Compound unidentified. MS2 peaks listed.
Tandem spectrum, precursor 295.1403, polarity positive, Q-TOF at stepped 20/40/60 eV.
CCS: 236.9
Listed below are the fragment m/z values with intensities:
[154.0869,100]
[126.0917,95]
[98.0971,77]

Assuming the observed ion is [M+H]+, M is 295.1403 - 1.0073 = 294.1330 Da.
For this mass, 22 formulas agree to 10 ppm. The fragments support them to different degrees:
C13H18N4O4 +0.7 ppm, 100%
C10H19FN4O5 -3.1 ppm, 100%
C9H14N10O2 +9.9 ppm, 100%
C13H18N4O4 and C9H14N10O2 explain the fragments about equally well. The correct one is C13H18N4O4 (+0.7 ppm, RDBE 7).
Main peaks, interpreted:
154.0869 C8H12NO2+, loss of C5H7N3O2
126.0917 C7H12NO+, loss of C6H7N3O3
98.0971 C6H12N+, loss of C7H7N3O4
Compound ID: 2-{3-[2-(2-oxoazepan-1-yl)acetamido]-1H-pyrazol-1-yl}acetic acid; molecular formula C13H18N4O4; SMILES O=C(O)Cn1ccc(NC(=O)CN2CCCCCC2=O)n1
